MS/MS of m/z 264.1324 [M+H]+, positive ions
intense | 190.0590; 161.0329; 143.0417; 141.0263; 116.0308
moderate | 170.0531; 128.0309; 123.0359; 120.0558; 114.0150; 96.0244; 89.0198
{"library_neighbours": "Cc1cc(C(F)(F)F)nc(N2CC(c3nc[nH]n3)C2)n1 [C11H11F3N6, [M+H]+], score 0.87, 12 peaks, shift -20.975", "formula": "C11H16F3N3O", "fragments": "190.0590 C7H7F3N3+; 161.0329 C6H4F3N2+; 143.0417 C6H5F2N2+; 141.0263 C6H3F2N2+; 128.0309 C6H4F2N+; 120.0558 C6H6N3+", "rdbe": "4", "smiles": "CCCC(O)CNc1nc(C)cc(C(F)(F)F)n1", "name": "1-{[4-methyl-6-(trifluoromethyl)pyrimidin-2-yl]amino}pentan-2-ol", "instrument": "Bruker timsTOF Pro 2", "collision_energy": "60 eV", "ccs": "156.5"}
